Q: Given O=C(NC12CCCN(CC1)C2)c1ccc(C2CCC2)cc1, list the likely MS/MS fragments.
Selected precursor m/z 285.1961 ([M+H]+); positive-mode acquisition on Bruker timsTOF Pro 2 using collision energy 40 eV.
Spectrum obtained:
ProductMz, intensity
77.039, 0.03
79.055, 0.05
81.071, 0.14
82.066, 0.05
94.066, 0.02
95.074, 0.04
103.054, 0.02
108.081, 0.05
110.097, 1.00
131.050, 0.47
159.081, 0.51
229.134, 0.04
257.165, 0.37
285.196, 0.17
